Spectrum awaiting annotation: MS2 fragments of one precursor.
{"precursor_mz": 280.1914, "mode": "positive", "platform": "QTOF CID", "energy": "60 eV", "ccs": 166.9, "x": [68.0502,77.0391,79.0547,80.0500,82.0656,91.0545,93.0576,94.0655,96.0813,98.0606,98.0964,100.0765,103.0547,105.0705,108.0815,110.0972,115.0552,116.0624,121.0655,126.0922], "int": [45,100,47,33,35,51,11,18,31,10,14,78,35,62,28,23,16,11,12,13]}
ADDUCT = [M+H]+
NEUTRAL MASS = 279.1834
DIAGNOSTIC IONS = 77.0391 = phenyl
FORMULA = C16H25NO3
GROUPS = alcohol; methoxy; tertiary amine; benzene ring; pyrrolidine
SMILES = COC1CC(CO)N(CCOc2cc(C)ccc2C)C1
